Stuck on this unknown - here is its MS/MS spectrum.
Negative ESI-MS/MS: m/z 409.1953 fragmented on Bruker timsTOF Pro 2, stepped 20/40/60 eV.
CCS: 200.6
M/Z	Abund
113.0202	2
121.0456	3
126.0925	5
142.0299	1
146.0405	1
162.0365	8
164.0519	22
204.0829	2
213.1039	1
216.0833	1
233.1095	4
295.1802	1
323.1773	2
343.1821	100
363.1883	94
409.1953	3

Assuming [M+HCOO]-, subtracting the adduct gives 409.1953 - 44.9982 = 364.1971 Da for the neutral.
Of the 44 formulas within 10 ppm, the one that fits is C20H26F2N2O2 (+2.4 ppm, RDBE 8).
Fragment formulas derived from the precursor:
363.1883 C20H25F2N2O2-, loss of formic acid from the adduct (CH2O2)
343.1821 C20H24FN2O2-, loss of CH3FO2
233.1095 C13H14FN2O-, loss of C8H13FO3
164.0519 C9H7FNO-, loss of C12H20FNO3
162.0365 C9H5FNO-, loss of C12H22FNO3
126.0925 C7H12NO-, loss of C14H15F2NO3
Bond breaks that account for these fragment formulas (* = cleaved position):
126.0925 *N(*)C(=O)C1CCCCC1
Everything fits O=C(CCc1cccc(F)c1F)NC1CCN(C(=O)C2CCCCC2)C1, a C20H26F2N2O2 molecule.
